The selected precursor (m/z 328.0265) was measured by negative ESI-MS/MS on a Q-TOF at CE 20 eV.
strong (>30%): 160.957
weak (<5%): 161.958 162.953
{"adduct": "[M-H]-", "candidate_formulas": "C13H13Cl2N3O3 (+1.2 ppm), C9H11ClF3N5OS (+3.9 ppm), C11H8F5NO5 (+4.6 ppm); 92 CHNOPSFCl formulas within 10 ppm", "formula": "C13H13Cl2N3O3", "smiles": "Cc1noc(C(C)NC(=O)COc2cc(Cl)ccc2Cl)n1", "name": "2-(2,5-dichlorophenoxy)-N-[1-(3-methyl-1,2,4-oxadiazol-5-yl)ethyl]acetamide"}
